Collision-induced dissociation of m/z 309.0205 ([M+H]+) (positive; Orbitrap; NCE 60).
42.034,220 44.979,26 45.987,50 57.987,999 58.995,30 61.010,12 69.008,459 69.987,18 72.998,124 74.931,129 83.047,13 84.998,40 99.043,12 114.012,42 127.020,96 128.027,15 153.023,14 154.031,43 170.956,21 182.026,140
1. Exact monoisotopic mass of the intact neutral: 308.0135
2. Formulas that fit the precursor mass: C7H14FO8PS (+0.4 ppm), C12H9ClN4O2S (-0.8 ppm), C15H10F2OS2 (-2.9 ppm), C17H5FO5 (+3.6 ppm); 45 CHNOPSFCl formulas within 5 ppm
3. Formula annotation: C12H9ClN4O2S
4. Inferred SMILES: Cc1nnc2sc(COc3ccccc3Cl)nn2c1=O
